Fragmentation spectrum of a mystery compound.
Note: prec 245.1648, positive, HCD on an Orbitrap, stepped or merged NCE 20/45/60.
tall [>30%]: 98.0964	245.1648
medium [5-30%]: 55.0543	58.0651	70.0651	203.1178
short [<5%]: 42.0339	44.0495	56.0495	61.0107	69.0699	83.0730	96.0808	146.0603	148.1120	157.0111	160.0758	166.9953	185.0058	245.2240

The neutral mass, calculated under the [M+H]+ assumption, is 245.1648 - 1.0073 = 244.1575 Da.
Only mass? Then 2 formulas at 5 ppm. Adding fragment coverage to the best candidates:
C15H20N2O -0.2 ppm, 97%
C12H21FN2O2 -4.8 ppm, 89%
Of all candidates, C15H20N2O explains the product ions best (-0.2 ppm, RDBE 7).
Which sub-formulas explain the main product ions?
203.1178 C12H15N2O+, loss of C3H6
98.0964 C6H12N+, loss of C9H9NO
70.0651 C4H8N+, loss of C11H13NO
58.0651 C3H8N+, loss of C12H13NO
55.0543 C4H7+, loss of C11H14N2O
Fragment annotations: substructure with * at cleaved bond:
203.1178 *CN1CC2CC(C1)c1cccc(=O)n1C2
98.0964 *CN(C*)CCC=C
70.0651 *N(*)CCC=C
55.0543 *CCC=C
Answer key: Rhombifoline (C15H20N2O); SMILES C=CCCN1CC2CC(C1)c1cccc(=O)n1C2
